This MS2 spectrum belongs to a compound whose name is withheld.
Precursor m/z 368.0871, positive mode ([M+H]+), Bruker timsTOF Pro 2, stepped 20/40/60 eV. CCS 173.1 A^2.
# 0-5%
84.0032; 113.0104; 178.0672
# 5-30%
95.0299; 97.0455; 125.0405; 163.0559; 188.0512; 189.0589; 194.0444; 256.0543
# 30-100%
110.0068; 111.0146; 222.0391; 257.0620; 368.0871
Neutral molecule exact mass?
367.0791
What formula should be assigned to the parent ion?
C19H15FN3O2S+
Fragment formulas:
222.0391 C11H9FNOS+; 194.0444 C10H9FNS+; 125.0405 C7H6FO+; 97.0455 C6H6F+; 95.0299 C6H4F+
Q: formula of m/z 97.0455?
C6H6F+
From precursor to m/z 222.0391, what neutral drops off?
C8H6N2O
Best-fit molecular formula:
C19H14FN3O2S
What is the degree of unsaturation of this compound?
14
Notes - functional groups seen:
benzene ring; thiazole; pyrimidine; aryl fluoride
Enter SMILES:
C(c1csc(COc2ccc(F)cc2)n1)n1cnc2ccccc2c1=O
